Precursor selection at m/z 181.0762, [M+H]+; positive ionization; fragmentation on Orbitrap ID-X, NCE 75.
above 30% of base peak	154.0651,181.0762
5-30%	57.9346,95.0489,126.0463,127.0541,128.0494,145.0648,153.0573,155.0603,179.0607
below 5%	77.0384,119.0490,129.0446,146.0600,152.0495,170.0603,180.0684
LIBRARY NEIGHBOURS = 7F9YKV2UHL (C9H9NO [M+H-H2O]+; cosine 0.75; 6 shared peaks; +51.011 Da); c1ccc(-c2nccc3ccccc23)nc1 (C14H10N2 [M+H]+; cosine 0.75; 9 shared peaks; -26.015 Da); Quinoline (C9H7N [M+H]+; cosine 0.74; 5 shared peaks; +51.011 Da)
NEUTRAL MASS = 180.0687
FORMULA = C12H8N2
CLASS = Phenanthrolines
NAME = 1,10-phenanthroline
SMILES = c1cnc2c(c1)ccc1cccnc12
